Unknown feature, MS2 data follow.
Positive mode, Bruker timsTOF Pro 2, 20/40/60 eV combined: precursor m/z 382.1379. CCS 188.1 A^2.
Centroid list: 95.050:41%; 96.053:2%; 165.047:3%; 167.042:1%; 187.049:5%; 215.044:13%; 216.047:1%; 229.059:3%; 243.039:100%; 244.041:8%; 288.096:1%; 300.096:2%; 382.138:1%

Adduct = [M+H]+
Neutral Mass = 381.1300
Precursor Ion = C18H19F3N3O3+
Fragments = 243.039 C10H6F3N2O2+, 215.044 C9H6F3N2O+, 187.049 C8H6F3N2+
Formula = C18H18F3N3O3
Groups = amide; benzene ring; furan; imidazole; trifluoromethyl
Smiles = CCN(Cc1occc1C)C(=O)c1ccc2c(c1)[nH]c(=O)n2CC(F)(F)F
